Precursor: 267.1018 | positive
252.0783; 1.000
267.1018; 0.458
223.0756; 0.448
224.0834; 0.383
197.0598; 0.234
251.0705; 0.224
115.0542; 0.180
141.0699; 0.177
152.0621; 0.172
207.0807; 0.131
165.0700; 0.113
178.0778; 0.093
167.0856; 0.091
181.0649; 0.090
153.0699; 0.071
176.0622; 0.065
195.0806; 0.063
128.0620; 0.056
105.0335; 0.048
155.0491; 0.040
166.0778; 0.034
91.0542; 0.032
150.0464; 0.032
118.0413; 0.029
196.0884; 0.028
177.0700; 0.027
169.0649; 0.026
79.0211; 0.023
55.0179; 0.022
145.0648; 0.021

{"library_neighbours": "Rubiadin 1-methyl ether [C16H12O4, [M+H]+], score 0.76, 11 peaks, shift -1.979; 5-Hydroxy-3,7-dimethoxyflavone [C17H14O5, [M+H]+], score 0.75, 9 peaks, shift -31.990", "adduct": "[M]+", "formula": "C17H15O3+", "fragments": "252.0783 C16H12O3+; 251.0705 C16H11O3+; 224.0834 C15H12O2+; 223.0756 C15H11O2+; 115.0542 C9H7+", "smiles": "c1cccc(-c2ccc3c(OC)c(C)c(O)cc3[o+]2)c1", "name": "Dracorhodin", "main_family": "Arecaceae", "instrument": "Orbitrap ID-X, MSn scans merged into one pseudo-MS2", "collision_energy": "stepped or merged NCE 20/40/45/60"}
